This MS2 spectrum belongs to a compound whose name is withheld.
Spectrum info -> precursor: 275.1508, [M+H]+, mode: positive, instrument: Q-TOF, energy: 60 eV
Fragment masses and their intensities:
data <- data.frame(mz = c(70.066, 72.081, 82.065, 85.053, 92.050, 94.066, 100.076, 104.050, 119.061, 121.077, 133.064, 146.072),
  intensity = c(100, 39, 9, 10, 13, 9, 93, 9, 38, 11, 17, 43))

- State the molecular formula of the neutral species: C14H18N4O2
- Molecular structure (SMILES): Cc1cc2[nH]ncc2cc1NC(=O)C1CN(C)CCO1
